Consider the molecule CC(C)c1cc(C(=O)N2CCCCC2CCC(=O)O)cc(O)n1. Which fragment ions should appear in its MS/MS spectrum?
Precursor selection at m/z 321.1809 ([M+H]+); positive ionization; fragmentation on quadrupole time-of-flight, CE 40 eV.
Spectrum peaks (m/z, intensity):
mass/charge & rel. int. & assignment \\
77.039 & 90 & C6H5+ \\
81.070 & 62 & C6H9+ \\
91.055 & 166 & C7H7+ \\
93.058 & 42 & C6H7N+ \\
93.070 & 316 & C7H9+ \\
95.050 & 78 & C6H7O+ \\
108.081 & 143 & C7H10N+ \\
136.076 & 625 & C8H10NO+ \\
138.092 & 81 & C8H12NO+ \\
140.108 & 90 & C8H14NO+ \\
164.071 & 999 & C9H10NO2+ \\
181.098 & 39 & C9H13N2O2+ \\
182.081 & 149 & C9H12NO3+ \\
275.176 & 37 & C16H23N2O2+ \\
CCS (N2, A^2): 176.4
